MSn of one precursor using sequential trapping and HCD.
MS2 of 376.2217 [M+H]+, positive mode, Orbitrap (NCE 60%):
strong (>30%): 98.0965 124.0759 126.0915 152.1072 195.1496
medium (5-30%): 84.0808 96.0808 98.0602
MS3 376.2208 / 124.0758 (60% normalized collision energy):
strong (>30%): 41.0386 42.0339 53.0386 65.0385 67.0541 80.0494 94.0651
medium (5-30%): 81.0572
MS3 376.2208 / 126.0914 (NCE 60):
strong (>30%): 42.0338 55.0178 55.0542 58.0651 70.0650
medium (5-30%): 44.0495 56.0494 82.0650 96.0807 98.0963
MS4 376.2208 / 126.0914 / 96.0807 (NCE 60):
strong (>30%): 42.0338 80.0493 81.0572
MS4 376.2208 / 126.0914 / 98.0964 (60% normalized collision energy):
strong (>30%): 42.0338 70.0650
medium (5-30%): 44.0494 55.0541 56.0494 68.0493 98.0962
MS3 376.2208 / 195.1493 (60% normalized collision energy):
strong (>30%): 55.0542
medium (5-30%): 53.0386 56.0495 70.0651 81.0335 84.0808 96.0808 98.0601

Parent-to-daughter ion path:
C18H29F3N3O2+, minus C11H19F3N2O gives C7H10NO+
C18H29F3N3O2+, minus C11H17F3N2O gives C7H12NO+, minus CH2O gives C6H10N+
C18H29F3N3O2+, minus C11H17F3N2O gives C7H12NO+, minus CO gives C6H12N+
C18H29F3N3O2+, minus C7H10F3NO gives C11H19N2O+
1. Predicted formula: C18H28F3N3O2
2. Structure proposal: C(NC(=O)C1CCCN(CC(=O)N2CCCC(C(F)(F)F)C2)C1)C1CC1
